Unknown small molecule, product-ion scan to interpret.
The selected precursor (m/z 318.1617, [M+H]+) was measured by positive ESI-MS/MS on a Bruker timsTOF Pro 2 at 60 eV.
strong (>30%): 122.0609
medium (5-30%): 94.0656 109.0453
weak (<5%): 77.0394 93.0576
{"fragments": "109.0453 C7H6F+, 94.0656 C6H8N+", "diagnostic_ions": "109.0453 = fluorobenzyl", "formula": "C17H20FN3O2", "rdbe": "9", "smiles": "Cc1ccc(C(=O)NCC(Cc2ccc(F)cc2)C(N)=O)n1C", "name": "3-[(1,5-dimethyl-1H-pyrrol-2-yl)formamido]-2-[(4-fluorophenyl)methyl]propanamide"}
